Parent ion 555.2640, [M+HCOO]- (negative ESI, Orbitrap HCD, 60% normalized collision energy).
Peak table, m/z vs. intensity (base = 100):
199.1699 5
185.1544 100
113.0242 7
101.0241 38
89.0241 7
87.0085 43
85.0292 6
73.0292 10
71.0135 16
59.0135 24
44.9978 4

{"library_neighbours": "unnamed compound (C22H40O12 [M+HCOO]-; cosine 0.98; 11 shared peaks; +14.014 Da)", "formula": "C23H42O12", "fragments": "185.1544 C11H21O2-, 113.0242 C5H5O3-, 101.0241 C4H5O3-, 89.0241 C3H5O3-, 87.0085 C3H3O3-, 73.0292 C3H5O2-, 71.0135 C3H3O2-, 59.0135 C2H3O2-", "diagnostic_ions": "185.1544 = fatty acyl carboxylate 11:0; 113.0242 = hexuronic-acid or hexose ring fragment; 59.0135 = acetate or sugar cross-ring ion", "smiles": "CC(C)CCCCCCCC(=O)OCC1OC(OC2OC(CO)C(O)C(O)C2O)C(O)C(O)C1O"}
